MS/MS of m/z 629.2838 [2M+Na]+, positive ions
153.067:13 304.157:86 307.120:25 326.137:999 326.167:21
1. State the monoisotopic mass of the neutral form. 303.1471
2. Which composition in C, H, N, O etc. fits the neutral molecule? C17H21NO4
3. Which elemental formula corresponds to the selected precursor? C34H42N2NaO8+
4. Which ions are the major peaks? 326.137 C17H21NNaO4+
5. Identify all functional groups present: carboxylic acid; amide; benzene ring; piperidine
6. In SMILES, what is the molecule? O=C(C1CCOC1)N1CCC(C(=O)O)(c2ccccc2)CC1
7. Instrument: Bruker timsTOF Pro 2
8. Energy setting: stepped 20/40/60 eV
9. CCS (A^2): 239.1
